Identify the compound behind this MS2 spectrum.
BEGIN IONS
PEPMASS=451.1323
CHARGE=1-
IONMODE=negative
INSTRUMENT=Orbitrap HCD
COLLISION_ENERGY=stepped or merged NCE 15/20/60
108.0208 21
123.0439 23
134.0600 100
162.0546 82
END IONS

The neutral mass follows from [M+HCOO]- as 451.1323 - 44.9982 = 406.1341 Da.
Elemental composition C23H22N2O3S (-2.5 ppm, RDBE 14), picked from 91 formulas within 5 ppm.
Fragment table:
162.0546 C9H8NO2-, loss of C15H15NO3S
134.0600 C8H8NO-, loss of C16H15NO4S
123.0439 C7H7O2-, loss of C17H16N2O3S
108.0208 C6H4O2-, loss of C18H19N2O3S
Matched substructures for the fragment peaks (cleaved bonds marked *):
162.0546 *c1ccccc1OCC(=O)N(*)C
123.0439 *Oc1ccccc1OC
108.0208 *Oc1ccccc1O*
The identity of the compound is COc1ccccc1OCC(=O)N(C)C(c1cccs1)c1c[nH]c2ccccc12, formula C23H22N2O3S.
